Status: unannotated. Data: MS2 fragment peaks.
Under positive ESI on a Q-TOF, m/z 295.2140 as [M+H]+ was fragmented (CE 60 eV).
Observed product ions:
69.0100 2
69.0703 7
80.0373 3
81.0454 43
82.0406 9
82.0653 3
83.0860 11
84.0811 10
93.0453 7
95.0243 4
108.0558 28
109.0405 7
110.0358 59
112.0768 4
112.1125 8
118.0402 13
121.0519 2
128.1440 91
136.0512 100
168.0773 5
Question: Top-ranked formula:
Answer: C15H26N4O2
Question: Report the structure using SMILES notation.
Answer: n1c(NC(=O)N2CCC(C(C)C)CC2)ccn1CCOC
